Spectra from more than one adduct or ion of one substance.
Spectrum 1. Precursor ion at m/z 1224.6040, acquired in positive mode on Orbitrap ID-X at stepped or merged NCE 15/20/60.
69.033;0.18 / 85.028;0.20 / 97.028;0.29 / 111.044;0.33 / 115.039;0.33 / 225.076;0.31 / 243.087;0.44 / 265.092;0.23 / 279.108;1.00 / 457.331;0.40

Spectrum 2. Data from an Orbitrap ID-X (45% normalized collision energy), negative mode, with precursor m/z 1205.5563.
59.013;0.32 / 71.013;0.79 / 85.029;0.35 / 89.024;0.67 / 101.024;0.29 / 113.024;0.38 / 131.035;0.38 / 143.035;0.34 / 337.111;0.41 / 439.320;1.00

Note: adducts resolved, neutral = 1206.5702 from 1224.6040 as [M+NH4]+, 1206.5636 from 1205.5563 as [M-H]-.
Q: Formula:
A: C57H90O27
Q: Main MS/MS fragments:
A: from the [M+NH4]+ precursor, 279.108 C11H19O8+, 265.092 C10H17O8+, 243.087 C11H15O6+, 115.039 C5H7O3+, 97.028 C5H5O2+
Q: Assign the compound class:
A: Lipids and lipid-like molecules > Prenol lipids > Terpene glycosides
Q: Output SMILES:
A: CC1OC(OC2C(OC(=O)C34CCC(C)(C)CC3C3=CCC5C6(C)CC(O)C(OC7OC(CO)C(O)C(O)C7OC7OCC(O)C(O)C7O)C(C)(C(=O)O)C6CCC5(C)C3(C)CC4)OCC(O)C2O)C(O)C(O)C1OC1OCC(O)C(O)C1O
